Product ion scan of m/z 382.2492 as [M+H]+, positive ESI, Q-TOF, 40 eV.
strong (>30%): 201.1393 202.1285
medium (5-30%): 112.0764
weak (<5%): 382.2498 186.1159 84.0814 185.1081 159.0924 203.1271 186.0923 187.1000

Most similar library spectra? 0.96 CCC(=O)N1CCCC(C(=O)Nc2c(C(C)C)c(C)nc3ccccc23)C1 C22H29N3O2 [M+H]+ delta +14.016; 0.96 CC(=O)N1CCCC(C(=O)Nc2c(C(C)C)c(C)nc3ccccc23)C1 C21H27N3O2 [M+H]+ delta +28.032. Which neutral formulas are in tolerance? C23H31N3O2 (+0.8 ppm), C20H35ClF3N (+2.4 ppm), C21H30F3N3 (+7.2 ppm), C20H32F5N (-9.4 ppm); 33 CHNOPSFCl formulas within 10 ppm. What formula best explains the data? C23H31N3O2. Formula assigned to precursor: C23H32N3O2+. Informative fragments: 84.0814 = tetrahydropyridinium (piperidine type). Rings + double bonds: 10. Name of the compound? N-[2-methyl-3-(propan-2-yl)quinolin-4-yl]-1-(2-methylpropanoyl)piperidine-4-carboxamide. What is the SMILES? Cc1nc2ccccc2c(NC(=O)C2CCN(C(=O)C(C)C)CC2)c1C(C)C.
